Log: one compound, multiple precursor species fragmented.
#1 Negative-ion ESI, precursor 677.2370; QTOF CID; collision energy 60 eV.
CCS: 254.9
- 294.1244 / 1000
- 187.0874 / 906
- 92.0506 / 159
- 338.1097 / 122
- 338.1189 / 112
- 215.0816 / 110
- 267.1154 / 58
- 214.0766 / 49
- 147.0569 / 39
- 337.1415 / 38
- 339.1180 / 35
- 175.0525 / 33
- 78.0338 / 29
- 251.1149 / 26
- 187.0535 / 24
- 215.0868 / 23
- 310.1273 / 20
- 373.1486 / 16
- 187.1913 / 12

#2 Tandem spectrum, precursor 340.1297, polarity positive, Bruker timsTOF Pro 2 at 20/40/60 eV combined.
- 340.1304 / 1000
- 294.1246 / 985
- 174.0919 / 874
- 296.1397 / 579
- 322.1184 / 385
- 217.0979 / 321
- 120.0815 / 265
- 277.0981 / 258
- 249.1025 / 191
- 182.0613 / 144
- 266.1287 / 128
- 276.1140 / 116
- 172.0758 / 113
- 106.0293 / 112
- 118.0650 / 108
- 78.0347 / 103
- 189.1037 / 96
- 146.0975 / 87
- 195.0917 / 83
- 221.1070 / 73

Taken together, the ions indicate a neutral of 339.1221 from 677.2370 as [2M-H]-, 339.1224 from 340.1297 as [M+H]+.
Formula	C18H17N3O4
Fragments	from the [2M-H]- precursor, 294.1244 C17H16N3O2-; 215.0816 C12H11N2O2-; 187.0874 C11H11N2O-; 147.0569 C8H7N2O-; 92.0506 C6H6N-
Smiles	CC1CC(NC(=O)c2ccc(C(=O)O)nc2)C(=O)N1c1ccccc1
Name	5-[(5-methyl-2-oxo-1-phenylpyrrolidin-3-yl)carbamoyl]pyridine-2-carboxylic acid
